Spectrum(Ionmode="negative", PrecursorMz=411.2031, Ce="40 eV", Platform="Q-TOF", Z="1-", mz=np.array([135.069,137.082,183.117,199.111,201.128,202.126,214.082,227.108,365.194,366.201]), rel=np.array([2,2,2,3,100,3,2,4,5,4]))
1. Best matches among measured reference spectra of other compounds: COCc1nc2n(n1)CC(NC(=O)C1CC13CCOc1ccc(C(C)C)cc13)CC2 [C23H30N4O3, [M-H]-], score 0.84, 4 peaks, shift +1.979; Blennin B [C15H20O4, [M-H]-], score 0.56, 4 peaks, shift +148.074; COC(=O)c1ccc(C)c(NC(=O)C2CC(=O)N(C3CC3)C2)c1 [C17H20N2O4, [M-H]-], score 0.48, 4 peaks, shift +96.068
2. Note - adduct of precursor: [M+HCOO]-
3. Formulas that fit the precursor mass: C21H26N4O2 (-1.9 ppm), C14H26N10S (-3.7 ppm), C15H32Cl2N6 (-4.5 ppm), C9H23F5N10 (+5.9 ppm), C17H32ClFN2O3 (-10.0 ppm); 40 CHNOPSFCl formulas within 10 ppm
4. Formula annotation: C21H26N4O2
5. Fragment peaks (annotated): 227.108 C15H15O2-, 201.128 C14H17O-
6. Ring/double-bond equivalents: 11
7. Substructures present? amide; benzene ring
8. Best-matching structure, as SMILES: CC(C)c1ccc2c(c1)C1(CCO2)CC1C(=O)NC1CCc2ncnn2C1
